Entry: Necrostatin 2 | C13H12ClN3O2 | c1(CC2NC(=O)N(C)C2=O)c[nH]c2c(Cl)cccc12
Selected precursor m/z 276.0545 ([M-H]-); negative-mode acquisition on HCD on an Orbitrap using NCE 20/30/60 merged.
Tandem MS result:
S (over 30%): m/z 41.998; 113.035; 276.053
M (5 to 30%): m/z 44.014
